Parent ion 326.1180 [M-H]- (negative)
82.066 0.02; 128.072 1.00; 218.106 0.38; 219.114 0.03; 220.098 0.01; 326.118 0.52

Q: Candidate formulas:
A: C14H21N3O4S (0.0 ppm), C17H18ClN5 (+0.6 ppm), C16H23Cl2N3 (-5.0 ppm); 24 CHNOPSFCl formulas within 5 ppm
Q: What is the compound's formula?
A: C14H21N3O4S
Q: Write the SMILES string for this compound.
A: CN(C)S(=O)(=O)Nc1cccc(OC(=O)N2CCCCC2)c1
Q: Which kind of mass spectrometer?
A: Orbitrap ID-X, MSn scans merged into one pseudo-MS2
Q: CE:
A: merged NCE 20/40/45/60
